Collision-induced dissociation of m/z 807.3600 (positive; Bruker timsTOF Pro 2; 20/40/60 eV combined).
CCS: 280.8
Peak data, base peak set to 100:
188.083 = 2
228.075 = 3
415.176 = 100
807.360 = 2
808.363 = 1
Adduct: [2M+Na]+
Formula: C22H24N4O3
Groups: carboxylic acid, amide, benzene ring, piperidine, pyrazole, pyrimidine
Smiles: Cc1cc(C)n2nc(C)c(C(=O)N3CCC(C(=O)O)(c4ccccc4)CC3)c2n1
